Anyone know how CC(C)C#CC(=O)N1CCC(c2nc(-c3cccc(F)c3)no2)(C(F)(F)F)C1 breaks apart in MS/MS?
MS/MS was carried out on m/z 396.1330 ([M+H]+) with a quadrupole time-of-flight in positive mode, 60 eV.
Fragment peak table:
low (<5%): 98.0406,118.0471 [C5H6F2N+]
mid (5-30%): 95.0291 [C6H4F+],163.0309,146.0420
high (>30%): 67.0545 [C5H7+],65.0386 [C5H5+],95.0493 [C6H7O+]
Collision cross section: 192.7
